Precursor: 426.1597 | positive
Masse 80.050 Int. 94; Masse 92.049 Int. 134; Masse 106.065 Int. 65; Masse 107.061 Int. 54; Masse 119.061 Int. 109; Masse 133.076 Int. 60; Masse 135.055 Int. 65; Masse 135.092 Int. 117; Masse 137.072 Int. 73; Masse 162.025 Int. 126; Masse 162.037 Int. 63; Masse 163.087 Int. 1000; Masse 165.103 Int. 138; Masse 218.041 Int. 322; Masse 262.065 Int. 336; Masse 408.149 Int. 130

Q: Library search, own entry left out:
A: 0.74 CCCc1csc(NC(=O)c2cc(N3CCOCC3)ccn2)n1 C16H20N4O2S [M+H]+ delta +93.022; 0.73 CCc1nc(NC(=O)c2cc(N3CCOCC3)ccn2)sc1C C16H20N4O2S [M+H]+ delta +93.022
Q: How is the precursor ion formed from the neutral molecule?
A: [M+H]+
Q: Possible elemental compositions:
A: C12H25FN9O3PS (+0.4 ppm), C21H23N5O3S (+0.6 ppm), C18H27N5O3S2 (-7.3 ppm); 173 CHNOPSFCl formulas within 10 ppm
Q: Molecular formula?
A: C21H23N5O3S
Q: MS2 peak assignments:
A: 218.041 C10H8N3OS+, 165.103 C9H13N2O+, 163.087 C9H11N2O+
Q: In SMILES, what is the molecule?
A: O=C(Nc1ccc2nc(N3CCOCC3)sc2c1)c1cc(N2CCOCC2)ccn1
Q: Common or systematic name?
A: 4-(morpholin-4-yl)-N-[2-(morpholin-4-yl)-1,3-benzothiazol-6-yl]pyridine-2-carboxamide
Q: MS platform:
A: Bruker timsTOF Pro 2
Q: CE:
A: 60 eV
Q: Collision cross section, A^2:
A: 198.5
